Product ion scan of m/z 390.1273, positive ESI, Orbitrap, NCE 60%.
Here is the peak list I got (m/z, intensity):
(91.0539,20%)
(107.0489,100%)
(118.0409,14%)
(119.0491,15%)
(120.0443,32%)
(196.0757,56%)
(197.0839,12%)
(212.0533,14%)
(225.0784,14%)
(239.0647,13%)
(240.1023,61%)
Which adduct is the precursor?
[M+H]+
Suggest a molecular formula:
C22H19N3O2S
Canonical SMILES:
COc1ccccc1-c1nc(=Nc2ccccc2)sn1-c1ccccc1OC
